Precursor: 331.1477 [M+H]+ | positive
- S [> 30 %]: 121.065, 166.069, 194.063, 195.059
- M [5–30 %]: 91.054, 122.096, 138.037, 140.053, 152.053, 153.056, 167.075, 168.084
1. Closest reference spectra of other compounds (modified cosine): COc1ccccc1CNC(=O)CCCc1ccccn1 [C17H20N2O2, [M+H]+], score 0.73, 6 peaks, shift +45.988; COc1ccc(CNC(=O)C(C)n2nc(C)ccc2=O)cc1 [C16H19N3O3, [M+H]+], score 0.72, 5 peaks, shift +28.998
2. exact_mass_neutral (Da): 330.1402
3. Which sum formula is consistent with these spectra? C18H22N2O2S
4. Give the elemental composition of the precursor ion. C18H23N2O2S+
5. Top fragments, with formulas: 195.059 C9H11N2OS+, 194.063 C10H12NOS+, 168.084 C9H14NS+, 166.069 C9H12NS+, 121.065 C8H9O+
6. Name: 7-ETHYL-N-[(3-METHOXYPHENYL)METHYL]-4H,5H,6H,7H-THIENO[2,3-B]PYRIDINE-2-CARBOXAMIDE
7. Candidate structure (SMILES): c1(CNC(=O)c2cc3c(s2)N(CC)CCC3)cccc(OC)c1
8. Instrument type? Orbitrap ID-X
9. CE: NCE 60%
